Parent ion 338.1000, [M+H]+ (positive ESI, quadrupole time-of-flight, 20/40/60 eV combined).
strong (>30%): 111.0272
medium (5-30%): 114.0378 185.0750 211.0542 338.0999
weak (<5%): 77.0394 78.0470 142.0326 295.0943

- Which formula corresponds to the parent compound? C15H19N3O2S2
- Top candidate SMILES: Cc1csc(C2CN(C(=O)NCc3cscc3C)CCO2)n1
- So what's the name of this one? 2-(4-methyl-1,3-thiazol-2-yl)-N-[(4-methylthiophen-3-yl)methyl]morpholine-4-carboxamide
